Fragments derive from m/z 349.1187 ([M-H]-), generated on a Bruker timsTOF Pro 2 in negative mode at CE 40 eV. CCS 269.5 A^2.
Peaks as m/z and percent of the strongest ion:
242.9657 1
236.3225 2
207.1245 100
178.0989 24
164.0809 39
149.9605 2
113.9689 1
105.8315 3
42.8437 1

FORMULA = C15H19ClN6O2
SMILES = CN(C)c1nc(O)cc(C2CCN(C(=O)Cn3cc(Cl)cn3)C2)n1
NAME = 2-(4-chloro-1H-pyrazol-1-yl)-1-{3-[2-(dimethylamino)-6-hydroxypyrimidin-4-yl]pyrrolidin-1-yl}ethan-1-one
